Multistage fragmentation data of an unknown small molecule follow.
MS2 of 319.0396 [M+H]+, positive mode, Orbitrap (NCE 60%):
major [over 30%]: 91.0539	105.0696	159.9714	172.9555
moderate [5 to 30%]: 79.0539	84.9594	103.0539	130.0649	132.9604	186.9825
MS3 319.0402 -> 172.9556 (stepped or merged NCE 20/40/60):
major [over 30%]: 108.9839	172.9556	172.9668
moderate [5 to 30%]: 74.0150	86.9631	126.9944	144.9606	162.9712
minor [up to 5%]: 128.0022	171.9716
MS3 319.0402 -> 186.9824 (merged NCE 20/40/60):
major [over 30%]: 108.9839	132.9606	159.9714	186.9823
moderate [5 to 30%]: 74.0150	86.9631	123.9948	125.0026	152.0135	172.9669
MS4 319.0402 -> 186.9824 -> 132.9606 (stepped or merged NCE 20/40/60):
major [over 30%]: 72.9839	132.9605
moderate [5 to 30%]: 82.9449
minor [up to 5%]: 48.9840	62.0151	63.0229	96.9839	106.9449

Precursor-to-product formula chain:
C16H13Cl2N2O+ -(C9H8O)-> C7H5Cl2N2+ -(C2H2N2)-> C5H3Cl2+
Question: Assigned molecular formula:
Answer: C16H12Cl2N2O
Question: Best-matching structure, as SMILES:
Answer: Clc1ccc(-c2nnc(CCc3ccccc3)o2)c(Cl)c1
Question: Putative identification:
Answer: 2-(2,4-dichlorophenyl)-5-(2-phenylethyl)-1,3,4-oxadiazole
